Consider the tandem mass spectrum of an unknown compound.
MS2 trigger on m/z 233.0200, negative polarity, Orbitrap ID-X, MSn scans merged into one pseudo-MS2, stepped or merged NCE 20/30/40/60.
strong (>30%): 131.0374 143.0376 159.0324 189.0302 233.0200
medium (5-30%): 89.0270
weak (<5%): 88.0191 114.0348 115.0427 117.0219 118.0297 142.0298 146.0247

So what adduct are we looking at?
[M-H]-
Losses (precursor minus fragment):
CO2 (carbon dioxide) to 189.0302
Assigned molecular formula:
C10H6N2O5
Annotated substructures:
carboxylic acid; nitro; benzene ring; pyridine
Structure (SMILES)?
O=C(O)c1c[nH]c2c([N+](=O)[O-])cccc2c1=O
